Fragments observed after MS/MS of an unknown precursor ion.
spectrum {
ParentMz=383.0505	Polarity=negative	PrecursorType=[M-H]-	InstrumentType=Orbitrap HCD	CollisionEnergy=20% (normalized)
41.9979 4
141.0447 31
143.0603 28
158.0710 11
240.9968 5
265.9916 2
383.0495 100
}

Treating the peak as [M-H]- leaves a neutral of 383.0505 + 1.0073 = 384.0578 Da.
The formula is C18H17BrN4O (-2.1 ppm, RDBE 12).
Can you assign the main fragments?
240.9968 C9H10BrN2O-, loss of C9H6N2
158.0710 C9H8N3-, loss of C9H8BrNO
143.0603 C9H7N2-, loss of C9H9BrN2O
141.0447 C9H5N2-, loss of C9H11BrN2O
41.9979 CNO-, loss of C17H16BrN3; cyanate
Portions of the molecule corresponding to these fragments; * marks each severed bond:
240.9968 *NC(=O)C(C)Nc1ccc(Br)cc1
158.0710 *NN=Cc1c[nH]c2ccccc12
143.0603 *N=Cc1c[nH]c2ccccc12
141.0447 *N=Cc1c[nH]c2ccccc12
Annotation: CC(Nc1ccc(Br)cc1)C(=O)NN=Cc1c[nH]c2ccccc12, C18H17BrN4O
